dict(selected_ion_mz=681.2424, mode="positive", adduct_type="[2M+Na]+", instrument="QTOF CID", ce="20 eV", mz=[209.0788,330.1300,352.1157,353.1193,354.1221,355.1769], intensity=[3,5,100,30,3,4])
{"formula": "C18H19NO5", "class": "Benzenoids / Benzene and substituted derivatives", "smiles": "COc1ccc(C(CC(=O)O)NC(=O)c2ccccc2)cc1OC", "name": "3-(3,4-dimethoxyphenyl)-3-(phenylformamido)propanoic acid"}
